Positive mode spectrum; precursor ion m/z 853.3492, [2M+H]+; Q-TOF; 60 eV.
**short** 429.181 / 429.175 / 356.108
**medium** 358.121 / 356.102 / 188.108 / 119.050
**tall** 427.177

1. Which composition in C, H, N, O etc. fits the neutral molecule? C24H27ClN2O3
2. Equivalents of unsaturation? 12
3. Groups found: ester; amide; methoxy; tertiary amine; benzene ring; pyrrolidine; aryl chloride
4. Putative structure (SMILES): COC(=O)C1CN(C(=O)c2cccc(CN3CCCC3)c2)CC1c1ccc(Cl)cc1
5. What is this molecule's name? methyl (3S,4R)-4-(4-chlorophenyl)-1-{3-[(pyrrolidin-1-yl)methyl]benzoyl}pyrrolidine-3-carboxylate
